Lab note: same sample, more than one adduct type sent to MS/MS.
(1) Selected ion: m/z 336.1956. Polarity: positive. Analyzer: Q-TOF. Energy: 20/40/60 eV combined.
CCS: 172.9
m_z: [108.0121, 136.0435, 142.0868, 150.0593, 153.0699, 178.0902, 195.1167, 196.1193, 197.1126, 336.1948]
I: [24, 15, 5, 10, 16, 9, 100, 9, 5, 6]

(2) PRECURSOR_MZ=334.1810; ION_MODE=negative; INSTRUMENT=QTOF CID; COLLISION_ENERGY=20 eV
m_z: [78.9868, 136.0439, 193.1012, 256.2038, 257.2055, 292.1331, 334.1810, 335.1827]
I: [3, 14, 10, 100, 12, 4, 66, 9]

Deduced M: 335.1883 from 336.1956 as [M+H]+; 335.1883 from 334.1810 as [M-H]-.
Formula: C14H29N3O4S
Fragments: from the [M+H]+ precursor, 195.1167 C7H19N2O2S+; 178.0902 C7H16NO2S+; 150.0593 C5H12NO2S+; 136.0435 C4H10NO2S+; 108.0121 C2H6NO2S+
Smiles: C(CNC(=O)CNC(=O)C(C)(C)C)CN(C(C)C)S(C)(=O)=O
